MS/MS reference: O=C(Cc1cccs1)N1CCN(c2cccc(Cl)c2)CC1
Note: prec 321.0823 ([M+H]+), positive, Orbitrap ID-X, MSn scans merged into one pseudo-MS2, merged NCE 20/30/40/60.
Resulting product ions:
321.0821(386) [C16H18ClN2OS+] / 278.0401(104) [C14H13ClNOS+] / 197.0838(999) [C10H14ClN2+] / 195.0683(25) [C10H12ClN2+] / 194.0632(35) [C10H12NOS+] / 154.0417(446) [C8H9ClN+] / 140.0261(22) [C7H7ClN+] / 125.0053(28) [C6H5OS+] / 119.0729(211) [C8H9N+] / 118.0650(296) [C8H8N+] / 104.0494(28) [C7H6N+] / 97.0105(546) [C5H5S+] / 91.0541(105) / 75.0228(35) [C6H3+] / 65.0385(21) / 53.0385(101) [C4H5+] / 44.9793(50) / 44.0495(126) [C2H6N+]
